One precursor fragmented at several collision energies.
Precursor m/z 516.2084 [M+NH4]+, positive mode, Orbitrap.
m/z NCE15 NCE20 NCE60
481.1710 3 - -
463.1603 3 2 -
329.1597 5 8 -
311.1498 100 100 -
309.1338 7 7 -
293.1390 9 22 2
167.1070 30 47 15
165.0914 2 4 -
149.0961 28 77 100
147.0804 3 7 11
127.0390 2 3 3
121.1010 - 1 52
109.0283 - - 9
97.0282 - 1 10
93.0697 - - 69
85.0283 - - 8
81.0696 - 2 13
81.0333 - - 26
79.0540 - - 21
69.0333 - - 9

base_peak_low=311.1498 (C16H23O6+); base_peak_high=149.0961 (C10H13O+)
Question: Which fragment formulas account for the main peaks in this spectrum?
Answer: 311.1498 C16H23O6+; 293.1390 C16H21O5+; 167.1070 C10H15O2+; 149.0961 C10H13O+; 147.0804 C10H11O+; 121.1010 C9H13+; 97.0282 C5H5O2+; 93.0697 C7H9+
Question: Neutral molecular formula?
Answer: C23H30O12
Question: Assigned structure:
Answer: CC(C)(O)C1CC=C(C(=O)OCC2OC(Oc3cc(C(=O)O)cc(O)c3O)C(O)C(O)C2O)CC1
Question: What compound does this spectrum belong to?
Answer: cypellocarpin A
